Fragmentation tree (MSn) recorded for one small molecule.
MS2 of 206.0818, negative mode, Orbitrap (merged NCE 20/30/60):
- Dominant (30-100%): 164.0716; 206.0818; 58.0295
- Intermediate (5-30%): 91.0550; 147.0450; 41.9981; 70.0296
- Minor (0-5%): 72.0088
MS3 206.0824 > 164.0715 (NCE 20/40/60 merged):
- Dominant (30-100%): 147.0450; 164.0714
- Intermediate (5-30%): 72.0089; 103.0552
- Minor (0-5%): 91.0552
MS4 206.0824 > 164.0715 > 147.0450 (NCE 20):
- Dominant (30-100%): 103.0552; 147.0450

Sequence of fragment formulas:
C11H12NO3- -(C2H2O)-> C9H10NO2- -(H3N)-> C9H7O2-
{"adduct": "[M-H]-", "formula": "C11H13NO3", "np_class": "Amino acids and Peptides; Small peptides; Dipeptides", "name": "N-Acetyl-L-phenylalanine", "smiles": "CC(=O)NC(Cc1ccccc1)C(=O)O"}
